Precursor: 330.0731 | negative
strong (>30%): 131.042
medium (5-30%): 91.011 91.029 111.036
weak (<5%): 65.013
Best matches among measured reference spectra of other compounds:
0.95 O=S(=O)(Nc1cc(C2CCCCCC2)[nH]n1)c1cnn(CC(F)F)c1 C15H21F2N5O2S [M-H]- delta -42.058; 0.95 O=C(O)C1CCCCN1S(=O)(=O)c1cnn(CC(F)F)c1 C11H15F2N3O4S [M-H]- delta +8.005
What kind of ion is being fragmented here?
[M-H]-
What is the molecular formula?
C13H15F2N3O3S
What's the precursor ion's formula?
C13H14F2N3O3S-
Note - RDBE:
7
In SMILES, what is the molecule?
CCc1ccc(O)c(NS(=O)(=O)c2cnn(CC(F)F)c2)c1
Name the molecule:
1-(2,2-difluoroethyl)-N-(5-ethyl-2-hydroxyphenyl)-1H-pyrazole-4-sulfonamide
Which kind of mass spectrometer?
Bruker timsTOF Pro 2
Which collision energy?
60 eV
CCS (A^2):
182.0
